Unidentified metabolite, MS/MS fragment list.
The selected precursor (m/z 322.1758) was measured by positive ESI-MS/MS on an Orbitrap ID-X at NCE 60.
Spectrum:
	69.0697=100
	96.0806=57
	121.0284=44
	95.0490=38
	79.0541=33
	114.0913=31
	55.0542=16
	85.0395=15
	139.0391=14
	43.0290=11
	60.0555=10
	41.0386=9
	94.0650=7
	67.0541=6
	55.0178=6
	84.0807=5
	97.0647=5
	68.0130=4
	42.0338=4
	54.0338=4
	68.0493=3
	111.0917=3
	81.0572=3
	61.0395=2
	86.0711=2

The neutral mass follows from [M+H]+ as 322.1758 - 1.0073 = 321.1685 Da.
Formula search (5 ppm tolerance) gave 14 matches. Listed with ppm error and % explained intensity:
C16H23N3O4 -1.0 ppm, 100%
C11H24ClN7O2 +1.6 ppm, 90%
C10H24N7O3P +2.2 ppm, 90%
Chosen: C16H23N3O4. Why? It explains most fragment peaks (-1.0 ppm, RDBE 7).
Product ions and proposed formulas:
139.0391 C7H7O3+, loss of C9H17N3O
121.0284 C7H5O2+, loss of C9H19N3O2
96.0806 C6H10N+, loss of C10H14N2O4
95.0490 C6H7O+, loss of C10H17N3O3
79.0541 C6H7+, loss of C10H17N3O4
69.0697 C5H9+, loss of C11H15N3O4
60.0555 CH6N3+, loss of C15H18O4
55.0542 C4H7+, loss of C12H17N3O4
43.0290 CH3N2+, loss of C15H21NO4
The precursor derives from gabexate (C16H23N3O4), SMILES CCOC(=O)c1ccc(OC(=O)CCCCCN=C(N)N)cc1.
